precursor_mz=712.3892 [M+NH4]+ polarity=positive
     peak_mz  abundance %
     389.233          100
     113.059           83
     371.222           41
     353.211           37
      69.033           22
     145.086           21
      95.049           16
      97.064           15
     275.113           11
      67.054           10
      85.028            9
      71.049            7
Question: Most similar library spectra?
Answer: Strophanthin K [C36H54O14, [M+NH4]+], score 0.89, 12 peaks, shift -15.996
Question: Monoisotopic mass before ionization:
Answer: 694.3564
Question: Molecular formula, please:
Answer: C36H54O13
Question: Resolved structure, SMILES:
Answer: COC1CC(OC2CCC3(C=O)C(CCC4C3CCC3(C)C(C5=CC(=O)OC5)CCC43O)C2)OC(C)C1OC1OC(CO)C(O)C(O)C1O
Question: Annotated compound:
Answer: Boivinide c
Question: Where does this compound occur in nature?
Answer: Strophanthus boivinii
Question: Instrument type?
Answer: Orbitrap ID-X
Question: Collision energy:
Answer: merged NCE 15/20/60
